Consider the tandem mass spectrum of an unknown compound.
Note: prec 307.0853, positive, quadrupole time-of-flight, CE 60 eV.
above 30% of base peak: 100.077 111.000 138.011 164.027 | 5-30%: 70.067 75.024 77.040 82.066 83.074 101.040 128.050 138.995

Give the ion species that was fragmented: [M+H]+. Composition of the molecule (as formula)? C15H15ClN2O3. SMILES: O=C(O)C1CCCN1Cc1cc(-c2ccc(Cl)cc2)no1.
